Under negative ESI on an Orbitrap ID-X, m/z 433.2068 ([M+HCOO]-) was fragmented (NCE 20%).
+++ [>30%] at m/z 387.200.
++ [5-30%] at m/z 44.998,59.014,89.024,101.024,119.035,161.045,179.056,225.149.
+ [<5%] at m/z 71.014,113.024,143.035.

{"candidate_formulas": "C13H33N4O7P (-0.2 ppm), C16H32N6OS2 (+1.8 ppm), C19H32O8 (-2.9 ppm); 34 CHNOPSFCl formulas within 5 ppm", "formula": "C19H32O8", "fragments": "387.200 C19H31O8-; 89.024 C3H5O3-; 44.998 CHO2-", "neutral_losses": "CH2O2 (formic acid from the adduct) to 387.200", "class": "Lipids and lipid-like molecules > Fatty Acyls > Fatty acyl glycosides", "np_class": "Terpenoids > Apocarotenoids > Apocarotenoids(ε-)", "smiles": "CC1=CC(=O)CC(C)(C)C1(O)CCC(C)OC1OC(CO)C(O)C(O)C1O", "name": "icariside B5", "reported_from": "Sarcandra glabra, Camellia sinensis"}
